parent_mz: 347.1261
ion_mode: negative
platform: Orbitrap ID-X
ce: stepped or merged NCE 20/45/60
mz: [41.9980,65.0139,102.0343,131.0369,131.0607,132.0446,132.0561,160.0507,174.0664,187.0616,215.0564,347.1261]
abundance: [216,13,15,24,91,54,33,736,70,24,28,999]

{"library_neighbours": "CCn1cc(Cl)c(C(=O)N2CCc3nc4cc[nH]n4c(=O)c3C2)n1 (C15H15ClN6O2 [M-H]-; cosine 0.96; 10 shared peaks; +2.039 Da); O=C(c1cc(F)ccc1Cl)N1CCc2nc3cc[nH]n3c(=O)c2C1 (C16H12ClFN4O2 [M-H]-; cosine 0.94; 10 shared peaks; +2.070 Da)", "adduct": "[M-H]-", "formula": "C18H16N6O2", "diagnostic_ions": "41.9980 = cyanate", "smiles": "Cn1nc(C(=O)N2CCc3nc4cc[nH]n4c(=O)c3C2)c2ccccc21"}
